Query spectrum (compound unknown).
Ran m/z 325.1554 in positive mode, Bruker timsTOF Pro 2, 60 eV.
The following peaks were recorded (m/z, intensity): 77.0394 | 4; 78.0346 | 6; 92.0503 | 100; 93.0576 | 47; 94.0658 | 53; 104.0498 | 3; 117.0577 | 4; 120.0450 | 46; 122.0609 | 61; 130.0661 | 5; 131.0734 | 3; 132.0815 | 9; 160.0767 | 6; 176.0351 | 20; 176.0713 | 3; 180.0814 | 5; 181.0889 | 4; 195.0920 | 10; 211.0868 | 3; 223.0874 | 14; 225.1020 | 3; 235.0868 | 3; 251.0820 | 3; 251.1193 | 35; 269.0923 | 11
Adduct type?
[M+H]+
Which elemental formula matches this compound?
C19H20N2O3
Proposed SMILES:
CCOC(=O)c1ccc2c(c1)CCCN2C(=O)c1ccc(C)nc1
Name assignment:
ethyl 1-(6-methylpyridine-3-carbonyl)-1,2,3,4-tetrahydroquinoline-6-carboxylate
